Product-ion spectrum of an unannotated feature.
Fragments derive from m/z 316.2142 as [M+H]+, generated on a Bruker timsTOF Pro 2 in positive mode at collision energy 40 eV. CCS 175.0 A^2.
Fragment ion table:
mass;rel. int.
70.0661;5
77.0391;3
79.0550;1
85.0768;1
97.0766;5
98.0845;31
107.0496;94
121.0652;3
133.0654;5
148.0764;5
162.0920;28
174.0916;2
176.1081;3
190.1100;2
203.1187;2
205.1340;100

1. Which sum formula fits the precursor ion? C17H26N5O+
2. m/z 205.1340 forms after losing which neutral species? C5H9N3
3. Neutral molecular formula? C17H25N5O
4. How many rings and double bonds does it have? 8
5. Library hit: 3-({4-[(5-ethyl-4-methyl-4H-1,2,4-triazol-3-yl)methyl]piperazin-1-yl}methyl)phenol
6. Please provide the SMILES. N1(Cc2cccc(O)c2)CCN(Cc2nnc(CC)n2C)CC1
